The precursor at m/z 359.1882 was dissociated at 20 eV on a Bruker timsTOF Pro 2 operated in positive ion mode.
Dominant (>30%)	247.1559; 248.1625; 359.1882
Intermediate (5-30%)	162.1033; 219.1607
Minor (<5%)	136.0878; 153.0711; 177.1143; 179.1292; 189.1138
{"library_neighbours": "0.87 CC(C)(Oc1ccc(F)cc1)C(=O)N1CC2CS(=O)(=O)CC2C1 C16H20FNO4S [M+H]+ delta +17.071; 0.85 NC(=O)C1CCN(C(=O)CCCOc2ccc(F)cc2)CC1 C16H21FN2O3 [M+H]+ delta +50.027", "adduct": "[M+H]+", "formula": "C19H23FN4O2", "smiles": "CC(C)(Oc1ccc(F)cc1)C(=O)N1CCCC(c2ccnc(N)n2)C1"}
